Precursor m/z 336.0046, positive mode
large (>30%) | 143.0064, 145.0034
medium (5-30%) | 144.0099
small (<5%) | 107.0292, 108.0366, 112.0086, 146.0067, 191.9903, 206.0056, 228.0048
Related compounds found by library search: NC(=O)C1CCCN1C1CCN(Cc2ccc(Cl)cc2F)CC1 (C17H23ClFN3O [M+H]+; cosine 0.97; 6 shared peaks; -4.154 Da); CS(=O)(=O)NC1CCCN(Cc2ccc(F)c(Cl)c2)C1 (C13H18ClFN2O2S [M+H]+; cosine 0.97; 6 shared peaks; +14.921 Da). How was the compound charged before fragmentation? [M+H]+. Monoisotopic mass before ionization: 334.9965. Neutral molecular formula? C11H11ClFN3O2S2. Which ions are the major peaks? 191.9903 C4H6N3O2S2+, 143.0064 C7H5ClF+, 107.0292 C7H4F+. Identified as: 2-{[(2-chloro-6-fluorophenyl)methyl](methyl)amino}-1,3-thiazole-5-sulfonamide. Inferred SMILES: CN(Cc1c(F)cccc1Cl)c1ncc(S(N)(=O)=O)s1. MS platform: Bruker timsTOF Pro 2. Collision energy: 40 eV. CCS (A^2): 166.9.
